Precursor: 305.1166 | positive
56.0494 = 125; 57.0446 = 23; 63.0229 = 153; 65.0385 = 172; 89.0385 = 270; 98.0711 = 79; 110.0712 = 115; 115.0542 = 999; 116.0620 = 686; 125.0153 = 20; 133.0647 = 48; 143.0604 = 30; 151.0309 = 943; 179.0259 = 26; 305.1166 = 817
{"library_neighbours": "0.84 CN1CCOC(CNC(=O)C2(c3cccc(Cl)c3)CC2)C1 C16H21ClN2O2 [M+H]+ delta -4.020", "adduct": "[M+H]+", "formula": "C15H17ClN4O", "fragments": "151.0309 C9H8Cl+, 116.0620 C9H8+, 115.0542 C9H7+", "diagnostic_ions": "125.0153 = chlorobenzyl", "rdbe": "9", "smiles": "Cc1nnc(CNC(=O)C2(c3ccc(Cl)cc3)CC2)n1C", "instrument": "Orbitrap ID-X, MSn scans merged into one pseudo-MS2", "collision_energy": "merged NCE 20/30/40/45/60"}
